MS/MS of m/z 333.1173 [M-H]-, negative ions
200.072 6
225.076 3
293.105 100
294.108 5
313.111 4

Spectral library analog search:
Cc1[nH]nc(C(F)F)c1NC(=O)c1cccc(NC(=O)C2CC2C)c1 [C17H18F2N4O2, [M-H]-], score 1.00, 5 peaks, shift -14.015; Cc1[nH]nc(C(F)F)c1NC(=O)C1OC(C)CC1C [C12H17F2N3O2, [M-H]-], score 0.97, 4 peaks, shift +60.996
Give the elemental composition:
C16H16F2N4O2
Top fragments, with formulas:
313.111 C16H14FN4O2-; 293.105 C16H13N4O2-
Structure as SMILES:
Cc1[nH]nc(C(F)F)c1NC(=O)c1cccc(NC(=O)C2CC2)c1
Which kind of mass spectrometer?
Bruker timsTOF Pro 2
CE:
20 eV
CCS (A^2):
189.5
